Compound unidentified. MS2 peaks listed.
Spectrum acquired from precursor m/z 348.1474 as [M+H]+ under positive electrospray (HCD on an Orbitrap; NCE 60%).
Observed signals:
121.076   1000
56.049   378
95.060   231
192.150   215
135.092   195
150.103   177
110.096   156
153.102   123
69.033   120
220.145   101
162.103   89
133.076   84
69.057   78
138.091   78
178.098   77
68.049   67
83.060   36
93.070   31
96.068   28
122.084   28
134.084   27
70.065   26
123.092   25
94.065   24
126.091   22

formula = C18H22ClN3O2
groups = amide, benzene ring, pyrazole, aryl chloride
smiles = Cc1cnn(CC2CN(C(=O)C(C)(C)Oc3ccc(Cl)cc3)C2)c1
